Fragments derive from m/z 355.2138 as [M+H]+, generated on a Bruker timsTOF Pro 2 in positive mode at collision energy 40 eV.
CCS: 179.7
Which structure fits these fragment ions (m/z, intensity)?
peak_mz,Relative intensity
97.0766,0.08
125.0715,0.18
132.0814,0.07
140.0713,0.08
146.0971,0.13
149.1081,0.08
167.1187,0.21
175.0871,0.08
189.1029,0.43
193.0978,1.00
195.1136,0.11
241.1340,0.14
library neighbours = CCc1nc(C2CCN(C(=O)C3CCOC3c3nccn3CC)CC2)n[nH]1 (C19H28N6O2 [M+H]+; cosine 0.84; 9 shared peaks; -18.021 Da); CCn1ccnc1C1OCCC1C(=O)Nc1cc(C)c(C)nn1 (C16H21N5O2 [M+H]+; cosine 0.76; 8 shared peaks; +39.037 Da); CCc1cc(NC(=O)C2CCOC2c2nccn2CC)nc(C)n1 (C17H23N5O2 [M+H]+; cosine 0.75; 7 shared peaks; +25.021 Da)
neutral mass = 354.2056
formula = C20H26N4O2
fragments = 193.0978 C10H13N2O2+; 189.1029 C11H13N2O+; 167.1187 C9H15N2O+
smiles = CCn1ccnc1C1OCCC1C(=O)N1CCN(C)c2ccccc2C1
